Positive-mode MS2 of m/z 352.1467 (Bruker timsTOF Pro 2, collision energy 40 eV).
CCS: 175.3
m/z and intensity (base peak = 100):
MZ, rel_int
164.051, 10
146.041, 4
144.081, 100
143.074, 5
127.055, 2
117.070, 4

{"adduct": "[M+H]+", "neutral_mass": "351.1383", "precursor_ion": "C20H19FN3O2+", "formula": "C20H18FN3O2", "smiles": "O=C1CC(C(=O)NCCc2c[nH]c3ccccc23)c2ccc(F)cc2N1"}
